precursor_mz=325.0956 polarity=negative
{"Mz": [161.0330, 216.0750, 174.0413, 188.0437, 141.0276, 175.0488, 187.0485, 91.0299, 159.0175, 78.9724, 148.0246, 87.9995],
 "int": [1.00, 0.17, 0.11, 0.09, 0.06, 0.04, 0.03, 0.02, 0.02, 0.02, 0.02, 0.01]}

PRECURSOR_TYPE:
[M-H]-
Molecular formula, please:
C11H17F3N4O2S
Peak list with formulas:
216.0750 C9H9F3N3-, 188.0437 C7H5F3N3-, 175.0488 C7H6F3N2-, 161.0330 C6H4F3N2-
Can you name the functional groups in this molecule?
sulfonamide, piperidine, imidazole, trifluoromethyl
SMILES:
CN(C)S(=O)(=O)N1CCC(c2nc(C(F)(F)F)c[nH]2)CC1
Which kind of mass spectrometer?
Bruker timsTOF Pro 2
Which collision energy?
60 eV
Collision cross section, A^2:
177.5
